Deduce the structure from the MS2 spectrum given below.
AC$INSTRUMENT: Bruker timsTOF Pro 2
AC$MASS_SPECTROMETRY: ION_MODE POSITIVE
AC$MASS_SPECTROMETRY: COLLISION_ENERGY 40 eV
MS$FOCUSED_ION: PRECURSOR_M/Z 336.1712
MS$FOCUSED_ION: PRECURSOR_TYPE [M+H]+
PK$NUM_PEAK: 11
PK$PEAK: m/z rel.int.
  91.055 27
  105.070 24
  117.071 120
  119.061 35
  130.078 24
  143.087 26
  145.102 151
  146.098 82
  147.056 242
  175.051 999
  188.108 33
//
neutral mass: 335.1634
fragments: 175.051 C9H7N2O2+; 147.056 C8H7N2O+; 146.098 C10H12N+; 145.102 C11H13+; 117.071 C9H9+
diagnostic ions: 91.055 = benzyl/tropylium
formula: C20H21N3O2
rdbe: 12
smiles: c1ccc2c(c1)CCN(C(=O)c1ccc3c(c1)[nH]c(=O)n3C)CC2C
